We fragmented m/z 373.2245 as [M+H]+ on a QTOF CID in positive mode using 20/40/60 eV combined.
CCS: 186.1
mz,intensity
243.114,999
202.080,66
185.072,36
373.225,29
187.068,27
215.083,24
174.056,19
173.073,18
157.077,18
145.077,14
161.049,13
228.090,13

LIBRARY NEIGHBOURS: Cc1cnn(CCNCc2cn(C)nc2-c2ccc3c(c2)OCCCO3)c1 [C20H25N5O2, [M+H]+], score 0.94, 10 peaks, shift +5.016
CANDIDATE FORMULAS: C20H28N4O3 (+2.9 ppm), C10H32N10OS2 (-8.0 ppm), C17H30ClFN6 (-8.7 ppm); 48 CHNOPSFCl formulas within 10 ppm
FORMULA: C20H28N4O3
FRAGMENTS: 243.114 C14H15N2O2+, 185.072 C11H9N2O+
SMILES: CN1CCOC(CNCc2cn(C)nc2-c2ccc3c(c2)OCCCO3)C1
